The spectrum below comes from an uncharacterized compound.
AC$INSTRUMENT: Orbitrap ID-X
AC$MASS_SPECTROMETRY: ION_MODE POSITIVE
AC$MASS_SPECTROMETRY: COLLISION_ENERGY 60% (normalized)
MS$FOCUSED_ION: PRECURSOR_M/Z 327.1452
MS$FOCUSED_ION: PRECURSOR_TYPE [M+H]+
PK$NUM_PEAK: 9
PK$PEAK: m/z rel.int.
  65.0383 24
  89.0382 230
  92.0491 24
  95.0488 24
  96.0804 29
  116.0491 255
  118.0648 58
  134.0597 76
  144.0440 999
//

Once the [M+H]+ adduct is accounted for, M = 327.1452 - 1.0073 = 326.1379 Da.
Searched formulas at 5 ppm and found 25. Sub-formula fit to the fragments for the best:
C17H18N4O3 +0.1 ppm, 100%
C10H18N10OS -2.0 ppm, 100%
C12H19ClN8O +2.7 ppm, 100%
Rather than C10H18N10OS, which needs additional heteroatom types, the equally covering C17H18N4O3 is selected (+0.1 ppm, RDBE 11).
Sub-formulas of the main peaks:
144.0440 C9H6NO+, loss of C8H13N3O2
134.0597 C8H8NO+, loss of C9H11N3O2
118.0648 C8H8N+, loss of C9H11N3O3
116.0491 C8H6N+, loss of C9H13N3O3
89.0382 C7H5+, loss of C10H14N4O3
Compound: O=C1NC(=O)C2(CCCCC2NC(=O)c2cc3ccccc3[nH]2)N1; Formula: C17H18N4O3
